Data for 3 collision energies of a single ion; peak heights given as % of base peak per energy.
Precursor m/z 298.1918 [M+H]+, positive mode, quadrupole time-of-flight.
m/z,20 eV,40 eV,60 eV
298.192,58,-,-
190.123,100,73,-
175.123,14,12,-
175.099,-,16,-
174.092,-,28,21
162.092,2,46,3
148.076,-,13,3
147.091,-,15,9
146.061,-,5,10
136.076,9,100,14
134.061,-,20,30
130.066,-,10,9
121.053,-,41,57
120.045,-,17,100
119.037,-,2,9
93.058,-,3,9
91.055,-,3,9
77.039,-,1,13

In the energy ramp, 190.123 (C12H16NO+) starts as the base peak and 120.045 (C7H6NO+) ends as it.
fragments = 190.123 C12H16NO+; 175.123 C11H15N2+; 175.099 C11H13NO+; 174.092 C11H12NO+; 162.092 C10H12NO+; 148.076 C9H10NO+; 147.091 C9H11N2+; 136.076 C8H10NO+
formula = C18H23N3O
smiles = COc1ccccc1N1CCC(Nc2cc(C)ccn2)CC1
